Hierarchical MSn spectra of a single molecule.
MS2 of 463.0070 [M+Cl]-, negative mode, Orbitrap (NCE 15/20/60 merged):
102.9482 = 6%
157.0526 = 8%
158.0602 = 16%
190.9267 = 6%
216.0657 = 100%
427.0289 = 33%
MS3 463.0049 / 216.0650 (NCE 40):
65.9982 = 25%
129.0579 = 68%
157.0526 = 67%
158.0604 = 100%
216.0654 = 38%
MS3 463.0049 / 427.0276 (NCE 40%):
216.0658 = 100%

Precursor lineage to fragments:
C20H17BrClN2O4-, minus C8H7BrClNO gives C12H10NO3-
C20H17BrClN2O4-, minus ClH gives C20H16BrN2O4-
- From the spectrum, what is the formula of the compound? C20H17BrN2O4
- Report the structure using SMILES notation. c1cc(C)cc2c(OCC(=O)Nc3ccc(Br)cc3)cc(C(=O)OC)nc12
